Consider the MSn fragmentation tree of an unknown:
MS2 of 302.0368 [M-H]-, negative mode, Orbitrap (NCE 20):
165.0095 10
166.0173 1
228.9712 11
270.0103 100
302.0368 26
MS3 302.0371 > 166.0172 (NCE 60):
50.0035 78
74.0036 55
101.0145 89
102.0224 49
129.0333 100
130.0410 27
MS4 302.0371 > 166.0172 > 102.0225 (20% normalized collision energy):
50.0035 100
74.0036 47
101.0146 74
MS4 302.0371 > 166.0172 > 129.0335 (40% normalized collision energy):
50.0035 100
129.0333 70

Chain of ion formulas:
C11H13ClN3O3S- -(C4H8O3S)-> C7H5ClN3- -(ClH2)-> C7H3N3-
formula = C11H14ClN3O3S
smiles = COC(C)CS(=O)(=O)Nc1cc(Cl)cc2cn[nH]c12
